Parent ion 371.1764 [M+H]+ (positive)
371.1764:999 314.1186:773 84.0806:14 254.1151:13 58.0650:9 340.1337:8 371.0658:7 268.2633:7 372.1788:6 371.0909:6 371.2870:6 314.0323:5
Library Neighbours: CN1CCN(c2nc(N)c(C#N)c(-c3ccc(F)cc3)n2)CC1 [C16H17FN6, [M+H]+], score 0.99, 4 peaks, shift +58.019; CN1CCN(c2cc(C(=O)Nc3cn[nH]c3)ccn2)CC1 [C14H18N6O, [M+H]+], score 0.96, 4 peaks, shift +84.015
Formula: C17H22N8S
Rdbe: 11
Groups: tertiary amine, thioether, piperazine, pyrimidine
Smiles: CCSc1nc2ncc(-c3ccnc(N4CCN(C)CC4)n3)c(C)n2n1
Instrument: Orbitrap ID-X
Collision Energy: NCE 20%
